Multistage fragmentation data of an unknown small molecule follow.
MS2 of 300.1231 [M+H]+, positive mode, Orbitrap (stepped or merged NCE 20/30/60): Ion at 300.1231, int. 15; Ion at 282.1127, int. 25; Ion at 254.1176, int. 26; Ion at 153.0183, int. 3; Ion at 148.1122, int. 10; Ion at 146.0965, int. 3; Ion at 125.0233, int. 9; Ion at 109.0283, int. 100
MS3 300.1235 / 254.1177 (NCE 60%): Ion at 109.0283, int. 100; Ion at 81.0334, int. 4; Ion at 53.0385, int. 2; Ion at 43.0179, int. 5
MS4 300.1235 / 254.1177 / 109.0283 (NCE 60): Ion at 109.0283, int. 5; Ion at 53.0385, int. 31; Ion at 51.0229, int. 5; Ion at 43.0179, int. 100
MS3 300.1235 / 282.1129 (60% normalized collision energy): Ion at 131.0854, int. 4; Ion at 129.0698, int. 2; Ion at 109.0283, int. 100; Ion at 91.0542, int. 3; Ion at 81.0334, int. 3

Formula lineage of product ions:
C17H18NO4+, minus CH2O2 gives C16H16NO2+, minus C10H11N gives C6H5O2+
C17H18NO4+, minus H2O gives C17H16NO3+
What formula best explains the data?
C17H17NO4
Suggested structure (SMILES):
O=C(O)Cc1occc1C(=O)N1CCc2ccccc2CC1
